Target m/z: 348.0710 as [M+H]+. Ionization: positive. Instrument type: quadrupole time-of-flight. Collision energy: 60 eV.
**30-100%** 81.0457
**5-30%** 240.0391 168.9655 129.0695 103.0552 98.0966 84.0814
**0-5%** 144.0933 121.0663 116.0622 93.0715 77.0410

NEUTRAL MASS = 347.0633
DIAGNOSTIC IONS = 84.0814 = tetrahydropyridinium (piperidine type)
FORMULA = C16H18BrN3O
SMILES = C1(c2ccc(Br)cc2)CCN(C(=O)Cc2ccn[nH]2)CC1
